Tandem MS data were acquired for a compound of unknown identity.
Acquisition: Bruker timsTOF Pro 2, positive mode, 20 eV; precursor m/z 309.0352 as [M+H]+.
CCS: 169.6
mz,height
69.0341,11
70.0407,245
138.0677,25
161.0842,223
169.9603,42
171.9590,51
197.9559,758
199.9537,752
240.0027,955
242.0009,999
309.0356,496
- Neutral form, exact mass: 308.0273
- Give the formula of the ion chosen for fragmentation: C12H14BrN4O+
- Key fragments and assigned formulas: 240.0027 C10H11BrNO+; 197.9559 C7H5BrNO+; 70.0407 C2H4N3+
- m/z 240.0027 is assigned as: C10H11BrNO+
- Identify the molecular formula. C12H13BrN4O
- Which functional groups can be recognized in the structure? amide, benzene ring, aryl bromide
- Connectivity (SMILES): CC(CC(=O)Nc1ccc(Br)cc1)n1cncn1
